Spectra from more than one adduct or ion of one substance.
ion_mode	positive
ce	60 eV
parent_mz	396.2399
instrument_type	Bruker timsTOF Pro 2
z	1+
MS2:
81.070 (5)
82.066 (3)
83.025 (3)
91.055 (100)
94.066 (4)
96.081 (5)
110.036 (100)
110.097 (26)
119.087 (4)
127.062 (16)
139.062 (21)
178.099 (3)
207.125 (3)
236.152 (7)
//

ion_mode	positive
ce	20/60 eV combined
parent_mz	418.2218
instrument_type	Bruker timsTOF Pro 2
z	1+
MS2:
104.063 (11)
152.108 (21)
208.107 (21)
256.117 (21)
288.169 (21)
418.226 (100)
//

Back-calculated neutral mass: 395.2326 from 396.2399 as [M+H]+, 395.2326 from 418.2218 as [M+Na]+.
Formula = C22H29N5O2
Fragments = from the [M+H]+ precursor, 139.062 C5H7N4O+; 127.062 C4H7N4O+; 110.097 C7H12N+; 110.036 C4H4N3O+; 91.055 C7H7+
Smiles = CCC(CC(=O)N1CCC2(CCN(C(=O)c3ncn(C)n3)C2)C1)c1ccccc1
